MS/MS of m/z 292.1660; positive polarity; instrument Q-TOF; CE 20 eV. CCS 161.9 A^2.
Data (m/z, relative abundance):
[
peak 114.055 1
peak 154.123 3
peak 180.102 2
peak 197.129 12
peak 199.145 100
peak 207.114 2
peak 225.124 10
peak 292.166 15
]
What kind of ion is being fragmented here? [M+H]+
Determine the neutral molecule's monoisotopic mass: 291.1583
Composition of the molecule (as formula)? C15H21N3O3
What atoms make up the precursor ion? C15H22N3O3+
Does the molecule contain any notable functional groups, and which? amide, piperidine
Best-matching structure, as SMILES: NC(=O)C1CCC(C2CCN(C(=O)c3ccc[nH]3)CC2)O1
Chemical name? (2R,5S)-5-[1-(1H-pyrrole-2-carbonyl)piperidin-4-yl]oxolane-2-carboxamide
